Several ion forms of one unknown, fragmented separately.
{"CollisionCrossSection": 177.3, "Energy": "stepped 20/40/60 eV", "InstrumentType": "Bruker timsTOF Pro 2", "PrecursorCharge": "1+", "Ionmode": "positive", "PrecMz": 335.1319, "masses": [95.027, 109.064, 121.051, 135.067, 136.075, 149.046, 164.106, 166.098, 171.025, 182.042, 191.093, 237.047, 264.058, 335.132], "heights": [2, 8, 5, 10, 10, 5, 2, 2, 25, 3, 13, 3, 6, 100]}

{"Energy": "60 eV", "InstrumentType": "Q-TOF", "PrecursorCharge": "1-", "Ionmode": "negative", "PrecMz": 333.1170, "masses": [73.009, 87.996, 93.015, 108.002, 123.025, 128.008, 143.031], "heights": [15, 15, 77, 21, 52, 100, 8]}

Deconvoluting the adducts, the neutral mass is 334.1246 from 335.1319 as [M+H]+; 334.1243 from 333.1170 as [M-H]-.
Formula: C16H16F2N4O2
Fragments: from the [M-H]- precursor, 143.031 C7H5F2O-; 123.025 C7H4FO-
Smiles: c1(F)cc(OC)cc(F)c1C(=O)Nc1cncnc1N1CCCC1
